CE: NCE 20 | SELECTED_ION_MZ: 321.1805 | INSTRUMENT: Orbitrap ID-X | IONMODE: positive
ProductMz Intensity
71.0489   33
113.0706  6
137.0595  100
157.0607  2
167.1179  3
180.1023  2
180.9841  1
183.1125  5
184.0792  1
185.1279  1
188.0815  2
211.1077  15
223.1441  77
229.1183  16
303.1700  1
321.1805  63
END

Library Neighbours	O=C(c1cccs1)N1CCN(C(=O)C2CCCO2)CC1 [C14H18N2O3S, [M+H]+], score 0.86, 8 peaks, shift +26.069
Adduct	[M+H]+
Neutral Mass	320.1736
Candidate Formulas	C15H26F2N2OS (-0.5 ppm), C17H24N2O4 (-1.2 ppm), C8H23F3N8S (+4.3 ppm), C16H27F2O2P (+4.8 ppm); 14 CHNOPSFCl formulas within 5 ppm
Formula	C17H24N2O4
Precursor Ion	C17H25N2O4+
Smiles	C1CN(C(=O)C2CCCO2)CCN1C(=O)c1occc1C(C)C
